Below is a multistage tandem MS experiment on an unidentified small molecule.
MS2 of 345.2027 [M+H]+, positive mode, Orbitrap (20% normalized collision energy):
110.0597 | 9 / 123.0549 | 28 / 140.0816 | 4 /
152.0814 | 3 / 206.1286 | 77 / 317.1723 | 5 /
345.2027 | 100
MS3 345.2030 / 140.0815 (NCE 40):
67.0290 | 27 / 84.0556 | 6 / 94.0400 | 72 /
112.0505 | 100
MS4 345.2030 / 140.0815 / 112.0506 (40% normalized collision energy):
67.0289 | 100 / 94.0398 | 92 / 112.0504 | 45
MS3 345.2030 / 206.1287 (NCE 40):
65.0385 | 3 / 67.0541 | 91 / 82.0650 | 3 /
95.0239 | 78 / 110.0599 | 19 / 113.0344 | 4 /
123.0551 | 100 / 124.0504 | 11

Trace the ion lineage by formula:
C17H25N6O2+, minus C11H15N3O gives C6H10N3O+, minus C2H4 gives C4H6N3O+
C17H25N6O2+, minus C6H9N3O gives C11H16N3O+
Formula	C17H24N6O2
Name	3-ETHOXY-N-[1-(1-ETHYL-1H-PYRAZOLE-5-CARBONYL)PIPERIDIN-4-YL]PYRAZIN-2-AMINE
Smiles	CCOc1nccnc1NC1CCN(C(=O)c2ccnn2CC)CC1
